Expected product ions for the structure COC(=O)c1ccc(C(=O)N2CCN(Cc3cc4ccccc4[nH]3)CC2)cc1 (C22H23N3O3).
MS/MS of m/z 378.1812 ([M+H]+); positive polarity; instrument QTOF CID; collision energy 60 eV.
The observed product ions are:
(92.025 0.03)|(103.019 0.06)|(103.056 0.09)|(107.050 0.03)|(130.065 1.00)|(135.045 0.03)|(163.040 0.06)
